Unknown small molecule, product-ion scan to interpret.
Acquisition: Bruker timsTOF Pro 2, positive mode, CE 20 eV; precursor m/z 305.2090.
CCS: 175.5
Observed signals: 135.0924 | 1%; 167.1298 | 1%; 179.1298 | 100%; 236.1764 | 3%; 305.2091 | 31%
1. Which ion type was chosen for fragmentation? [M+H]+
2. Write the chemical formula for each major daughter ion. 179.1298 C9H15N4+
3. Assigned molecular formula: C15H24N6O
4. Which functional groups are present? tertiary amine, piperidine
5. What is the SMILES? CC(C)(C)c1nc(CN2CCCC(Cn3cncn3)C2)no1
